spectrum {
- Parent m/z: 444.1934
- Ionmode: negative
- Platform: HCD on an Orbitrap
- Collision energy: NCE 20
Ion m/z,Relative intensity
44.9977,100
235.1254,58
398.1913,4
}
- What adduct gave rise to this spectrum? [M+HCOO]-
- Neutral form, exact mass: 399.1958
- Candidate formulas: C25H25N3O2 (+1.3 ppm), C22H26FN3O3 (-1.6 ppm), C15H26FN9OS (-3.3 ppm), C16H32Cl2FN5O (-4.0 ppm); 39 CHNOPSFCl formulas within 5 ppm
- Provide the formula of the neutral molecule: C22H26FN3O3
- Which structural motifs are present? amide, methoxy, urea, benzene ring, piperidine, aryl fluoride
- Please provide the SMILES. COc1cccc(CNC(=O)N2CCC(C(=O)NCc3ccc(F)cc3)CC2)c1
